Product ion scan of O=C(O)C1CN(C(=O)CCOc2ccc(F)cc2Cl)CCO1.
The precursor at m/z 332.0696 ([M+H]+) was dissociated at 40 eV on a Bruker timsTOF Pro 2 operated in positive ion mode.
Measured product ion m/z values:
s [>30%]: 159.0016 86.0610 130.0504
m [5-30%]: 186.0761 132.0663 131.0064 95.0292 201.0108
